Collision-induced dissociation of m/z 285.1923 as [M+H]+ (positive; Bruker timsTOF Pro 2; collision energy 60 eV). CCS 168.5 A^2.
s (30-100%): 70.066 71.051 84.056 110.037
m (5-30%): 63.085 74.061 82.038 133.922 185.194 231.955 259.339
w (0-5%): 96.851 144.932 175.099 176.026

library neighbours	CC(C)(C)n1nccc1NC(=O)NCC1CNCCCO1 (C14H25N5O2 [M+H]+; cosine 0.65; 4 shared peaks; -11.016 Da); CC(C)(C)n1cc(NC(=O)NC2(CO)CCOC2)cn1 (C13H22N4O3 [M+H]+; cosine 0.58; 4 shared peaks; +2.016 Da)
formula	C13H24N4O3
smiles	COCCC(CO)NC(=O)Nc1cnn(C(C)(C)C)c1
